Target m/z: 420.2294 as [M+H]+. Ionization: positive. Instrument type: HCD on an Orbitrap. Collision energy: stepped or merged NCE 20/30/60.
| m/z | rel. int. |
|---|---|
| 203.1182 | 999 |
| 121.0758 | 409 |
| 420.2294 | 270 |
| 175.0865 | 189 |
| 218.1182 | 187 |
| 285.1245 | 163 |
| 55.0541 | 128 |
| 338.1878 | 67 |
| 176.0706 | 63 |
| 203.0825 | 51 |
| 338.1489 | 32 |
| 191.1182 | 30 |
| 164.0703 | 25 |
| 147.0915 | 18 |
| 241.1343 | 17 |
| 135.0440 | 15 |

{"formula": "C25H29N3O3", "fragments": "338.1878 C20H24N3O2+; 285.1245 C16H17N2O3+; 218.1182 C13H16NO2+; 203.1182 C12H15N2O+; 176.0706 C10H10NO2+; 175.0865 C10H11N2O+; 121.0758 C7H9N2+; 55.0541 C4H7+", "rdbe": "13", "smiles": "O=C(Nc1ccc(C(C)C)cc1)C1CC(=O)N(c2cccc(NC(=O)C3CCC3)c2)C1", "name": "1-(3-CYCLOBUTANEAMIDOPHENYL)-5-OXO-N-[4-(PROPAN-2-YL)PHENYL]PYRROLIDINE-3-CARBOXAMIDE"}
